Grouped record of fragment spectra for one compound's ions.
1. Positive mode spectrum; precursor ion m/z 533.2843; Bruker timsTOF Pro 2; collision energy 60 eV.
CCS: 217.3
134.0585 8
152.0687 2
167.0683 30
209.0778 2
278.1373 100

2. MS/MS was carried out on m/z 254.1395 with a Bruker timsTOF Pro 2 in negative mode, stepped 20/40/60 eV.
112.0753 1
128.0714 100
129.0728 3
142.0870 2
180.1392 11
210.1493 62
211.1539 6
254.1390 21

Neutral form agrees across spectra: 255.1475 from 533.2843 as [2M+Na]+, 255.1468 from 254.1395 as [M-H]-.
FORMULA	C13H21NO4
FRAGMENTS	from the [2M+Na]+ precursor, 278.1373 C13H21NNaO4+; 134.0585 C6H9NNaO+
SMILES	O=C(O)CC1CCCN1C(=O)CC1CCCCO1
